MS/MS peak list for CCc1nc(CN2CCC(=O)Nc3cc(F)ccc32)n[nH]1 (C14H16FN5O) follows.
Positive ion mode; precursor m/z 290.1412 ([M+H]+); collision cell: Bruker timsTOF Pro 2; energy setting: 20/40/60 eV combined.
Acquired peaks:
weak: 83.048 112.056 [C6H7FN+] 125.051 [C6H6FN2+] 136.043 [C7H5FN2+] 150.059 [C8H7FN2+]. medium: 83.029 110.040 [C6H5FN+] 110.072 [C5H8N3+] 126.059 [C6H7FN2+] 137.051 [C7H6FN2+] 139.067 [C7H8FN2+] 163.067 [C9H8FN2+] 175.067 [C10H8FN2+] 181.077 [C9H10FN2O+] 193.078 [C10H10FN2O+] 290.141 [C14H17FN5O+]. strong: 98.072 [C4H8N3+] 151.067 [C8H8FN2+] 272.131 [C14H15FN5+].
